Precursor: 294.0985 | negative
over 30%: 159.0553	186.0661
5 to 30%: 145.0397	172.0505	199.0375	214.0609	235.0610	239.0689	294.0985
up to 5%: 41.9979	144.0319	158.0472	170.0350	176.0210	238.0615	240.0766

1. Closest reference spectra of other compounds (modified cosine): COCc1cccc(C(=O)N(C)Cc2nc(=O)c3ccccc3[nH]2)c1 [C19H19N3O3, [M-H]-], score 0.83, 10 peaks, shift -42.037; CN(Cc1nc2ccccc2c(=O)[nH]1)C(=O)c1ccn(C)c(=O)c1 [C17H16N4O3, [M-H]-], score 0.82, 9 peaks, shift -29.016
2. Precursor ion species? [M-H]-
3. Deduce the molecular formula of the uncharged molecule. C15H13N5O2
4. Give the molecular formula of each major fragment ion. 199.0375 C10H5N3O2-, 186.0661 C10H8N3O-, 172.0505 C9H6N3O-, 159.0553 C9H7N2O-, 145.0397 C8H5N2O-
5. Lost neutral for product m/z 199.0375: C5H7N2
6. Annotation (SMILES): CN(Cc1nc(=O)c2ccccc2[nH]1)C(=O)c1cnccn1
7. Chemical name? N-methyl-N-[(4-oxo-3,4-dihydroquinazolin-2-yl)methyl]pyrazine-2-carboxamide
8. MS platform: Orbitrap ID-X
9. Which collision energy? NCE 45
